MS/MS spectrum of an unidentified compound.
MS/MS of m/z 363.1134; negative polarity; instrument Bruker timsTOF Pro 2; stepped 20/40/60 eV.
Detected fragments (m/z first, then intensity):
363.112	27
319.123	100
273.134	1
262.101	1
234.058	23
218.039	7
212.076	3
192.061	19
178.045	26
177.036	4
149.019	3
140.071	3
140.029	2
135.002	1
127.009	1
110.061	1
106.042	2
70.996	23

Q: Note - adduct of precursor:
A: [M-H]-
Q: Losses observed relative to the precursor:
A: CO2 (carbon dioxide) to 319.123
Q: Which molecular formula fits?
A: C16H20N4O4S
Q: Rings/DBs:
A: 9
Q: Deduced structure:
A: N(CC(=O)O)(C(=O)c1sc(-c2cnn(C)c2)nc1C)C1CCOCC1
